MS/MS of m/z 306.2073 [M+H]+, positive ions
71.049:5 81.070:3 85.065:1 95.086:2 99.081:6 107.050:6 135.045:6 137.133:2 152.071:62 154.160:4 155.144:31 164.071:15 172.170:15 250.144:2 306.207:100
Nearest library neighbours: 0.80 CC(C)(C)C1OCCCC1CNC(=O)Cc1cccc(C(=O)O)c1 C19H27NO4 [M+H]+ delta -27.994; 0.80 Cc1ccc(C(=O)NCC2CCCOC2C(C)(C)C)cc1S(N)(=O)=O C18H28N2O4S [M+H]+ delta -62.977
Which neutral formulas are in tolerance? C18H27NO3 (+3.0 ppm), C16H29F2NS (+3.8 ppm), C11H24FN7O2 (+8.1 ppm), C13H25F2N5O (-8.8 ppm); 10 CHNOPSFCl formulas within 10 ppm
State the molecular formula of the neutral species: C18H27NO3
Proposed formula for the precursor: C18H28NO3+
Compound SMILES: CC(C)(C)C1OCCCC1CNC(=O)Cc1ccccc1O
MS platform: Bruker timsTOF Pro 2
Which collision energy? 20 eV
CCS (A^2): 173.7
